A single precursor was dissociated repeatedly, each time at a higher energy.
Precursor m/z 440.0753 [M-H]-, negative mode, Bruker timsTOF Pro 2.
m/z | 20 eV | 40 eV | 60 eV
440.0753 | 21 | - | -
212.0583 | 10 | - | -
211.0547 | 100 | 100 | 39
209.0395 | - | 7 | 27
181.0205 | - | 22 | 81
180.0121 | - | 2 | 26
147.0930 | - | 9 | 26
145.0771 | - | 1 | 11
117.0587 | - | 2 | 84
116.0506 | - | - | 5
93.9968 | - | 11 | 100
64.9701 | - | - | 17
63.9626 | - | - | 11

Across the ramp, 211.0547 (C9H11N2O2S-) is the base peak at the low end and 93.9968 (CH4NO2S-) at the high end.
FORMULA: C21H19N3O4S2
SMILES: CNS(=O)(=O)c1ccc2c(c1)N(C(=O)c1ccccc1NC(=O)c1cccs1)CC2
